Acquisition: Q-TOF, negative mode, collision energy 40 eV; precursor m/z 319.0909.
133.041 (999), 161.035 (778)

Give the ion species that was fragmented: [M-H]-
Neutral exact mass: 320.0972
Formula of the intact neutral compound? C16H14F2N2O3
Can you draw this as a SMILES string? O=C(c1ncccc1O)N1CC(O)CC1c1cc(F)ccc1F
Identify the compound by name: 2-[2-(2,5-difluorophenyl)-4-hydroxypyrrolidine-1-carbonyl]pyridin-3-ol
